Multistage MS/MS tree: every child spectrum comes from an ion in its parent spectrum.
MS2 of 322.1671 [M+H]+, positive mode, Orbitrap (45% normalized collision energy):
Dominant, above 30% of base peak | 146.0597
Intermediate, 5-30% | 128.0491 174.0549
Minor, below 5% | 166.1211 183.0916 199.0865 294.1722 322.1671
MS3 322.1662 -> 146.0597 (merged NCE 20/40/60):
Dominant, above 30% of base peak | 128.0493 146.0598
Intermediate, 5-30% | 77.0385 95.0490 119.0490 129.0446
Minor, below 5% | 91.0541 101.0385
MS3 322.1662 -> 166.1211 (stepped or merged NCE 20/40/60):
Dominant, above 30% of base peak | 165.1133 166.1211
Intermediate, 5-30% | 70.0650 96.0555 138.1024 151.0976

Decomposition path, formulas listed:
C18H20N5O+ -(C10H6NO)-> C8H14N4+
Question: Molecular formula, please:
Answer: C18H19N5O
Question: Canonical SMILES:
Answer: CC(C)c1nnc2n1CCN(C(=O)c1ccc3ccccc3n1)C2
Question: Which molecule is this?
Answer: 2-[3-(PROPAN-2-YL)-5H,6H,7H,8H-[1,2,4]TRIAZOLO[4,3-A]PYRAZINE-7-CARBONYL]QUINOLINE
